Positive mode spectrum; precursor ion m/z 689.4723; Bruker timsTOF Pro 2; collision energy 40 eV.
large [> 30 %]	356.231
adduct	[2M+Na]+
formula	C19H31N3O2
fragments	356.231 C19H31N3NaO2+
smiles	CC(C)CC(CCO)CNC(=O)N1CCN(C)c2ccccc2C1
